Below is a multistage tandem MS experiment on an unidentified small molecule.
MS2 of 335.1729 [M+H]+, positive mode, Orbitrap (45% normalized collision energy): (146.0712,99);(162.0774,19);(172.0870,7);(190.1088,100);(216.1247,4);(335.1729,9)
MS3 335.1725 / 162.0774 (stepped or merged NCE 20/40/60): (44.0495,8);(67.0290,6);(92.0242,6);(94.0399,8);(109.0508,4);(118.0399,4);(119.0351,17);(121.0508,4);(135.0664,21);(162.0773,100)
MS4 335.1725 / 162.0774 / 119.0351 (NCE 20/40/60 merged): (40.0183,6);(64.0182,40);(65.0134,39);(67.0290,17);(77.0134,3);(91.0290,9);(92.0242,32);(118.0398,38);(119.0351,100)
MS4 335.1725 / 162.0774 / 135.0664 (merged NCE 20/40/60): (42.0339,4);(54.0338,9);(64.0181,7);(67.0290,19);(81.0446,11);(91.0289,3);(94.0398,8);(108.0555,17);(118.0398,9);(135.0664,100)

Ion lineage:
C17H19N8+, minus C10H11N3 gives C7H8N5+, minus C2H5N gives C5H3N4+
C17H19N8+, minus C10H11N3 gives C7H8N5+, minus CHN gives C6H7N4+
Question: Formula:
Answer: C17H18N8
Question: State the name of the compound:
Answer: 2-[4-(9-ethyl-9H-purin-6-yl)piperazin-1-yl]pyridine-3-carbonitrile
Question: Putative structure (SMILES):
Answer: CCn1cnc2c(N3CCN(c4ncccc4C#N)CC3)ncnc21
